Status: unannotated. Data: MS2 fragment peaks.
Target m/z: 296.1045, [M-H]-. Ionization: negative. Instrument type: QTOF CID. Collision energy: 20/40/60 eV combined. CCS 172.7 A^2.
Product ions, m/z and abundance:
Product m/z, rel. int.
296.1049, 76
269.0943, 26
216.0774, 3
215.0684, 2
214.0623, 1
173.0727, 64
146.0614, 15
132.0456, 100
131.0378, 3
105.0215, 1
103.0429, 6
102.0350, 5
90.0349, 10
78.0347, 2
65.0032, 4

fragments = 269.0943 C15H13N2O3-; 173.0727 C10H9N2O-; 90.0349 C6H4N-
formula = C16H15N3O3
smiles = Cc1noc2nc(C3CC3)cc(C(=O)NCc3ccco3)c12
